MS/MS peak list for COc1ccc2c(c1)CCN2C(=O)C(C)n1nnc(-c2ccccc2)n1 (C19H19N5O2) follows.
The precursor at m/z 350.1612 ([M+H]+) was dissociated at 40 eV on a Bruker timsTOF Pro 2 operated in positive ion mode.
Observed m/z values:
minor (below 5%): 251.118, 145.089 [C10H11N+] | intermediate (5-30%): 161.084 [C8H9N4+], 117.058 [C8H7N+], 104.051 [C7H6N+] | dominant (above 30% of base peak): 176.108 [C11H14NO+], 148.076 [C9H10NO+], 133.053
CCS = 272.4
